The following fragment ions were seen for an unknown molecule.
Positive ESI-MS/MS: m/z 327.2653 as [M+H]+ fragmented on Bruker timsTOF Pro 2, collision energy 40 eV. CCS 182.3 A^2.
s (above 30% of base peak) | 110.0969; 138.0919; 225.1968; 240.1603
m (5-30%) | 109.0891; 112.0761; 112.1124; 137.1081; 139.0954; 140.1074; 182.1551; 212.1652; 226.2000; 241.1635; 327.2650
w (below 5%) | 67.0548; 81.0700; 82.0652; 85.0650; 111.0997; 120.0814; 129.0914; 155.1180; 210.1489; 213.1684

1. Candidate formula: C18H34N2O3
2. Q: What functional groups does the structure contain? amide, tertiary amine, piperidine
3. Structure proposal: C(CN1CCC(C(=O)NC(C)C(C)C)CC1)OCC1CCCO1
4. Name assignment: N-(3-methylbutan-2-yl)-1-{2-[(oxolan-2-yl)methoxy]ethyl}piperidine-4-carboxamide
